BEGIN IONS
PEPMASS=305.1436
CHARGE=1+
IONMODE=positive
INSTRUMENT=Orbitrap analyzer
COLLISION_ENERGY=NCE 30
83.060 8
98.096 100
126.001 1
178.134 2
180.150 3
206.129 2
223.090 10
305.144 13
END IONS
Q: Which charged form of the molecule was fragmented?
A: [M+H]+
Q: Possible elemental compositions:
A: C15H20N4OS (+1.8 ppm), C14H22ClFN2O2 (+3.1 ppm), C12H18F6N2 (-3.6 ppm), C13H22FN2O3P (+3.7 ppm), C14H25ClN2OS (-4.2 ppm); 15 CHNOPSFCl formulas within 5 ppm
Q: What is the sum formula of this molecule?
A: C15H20N4OS
Q: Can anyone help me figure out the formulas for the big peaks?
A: 223.090 C11H15N2OS+; 180.150 C10H18N3+; 98.096 C6H12N+; 83.060 C4H7N2+
Q: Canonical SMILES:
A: Cc1nccn1CC1CCN(C(=O)Nc2cccs2)CC1
